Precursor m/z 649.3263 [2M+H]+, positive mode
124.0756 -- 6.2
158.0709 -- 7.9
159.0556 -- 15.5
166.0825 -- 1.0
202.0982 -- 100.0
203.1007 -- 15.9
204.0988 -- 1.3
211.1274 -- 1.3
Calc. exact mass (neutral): 324.1586
What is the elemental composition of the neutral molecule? C18H20N4O2
Which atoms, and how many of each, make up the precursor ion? C36H41N8O4+
Identify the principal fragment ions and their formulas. 202.0982 C11H12N3O+, 159.0556 C9H7N2O+, 158.0709 C9H8N3+, 124.0756 C7H10NO+
Elucidated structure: Cc1ccc2[nH]nc(C(=O)N3CCOCC3c3cccn3C)c2c1
Name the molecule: 5-methyl-3-[3-(1-methyl-1H-pyrrol-2-yl)morpholine-4-carbonyl]-1H-indazole
Instrument: Bruker timsTOF Pro 2
Which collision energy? 60 eV
CCS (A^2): 243.4
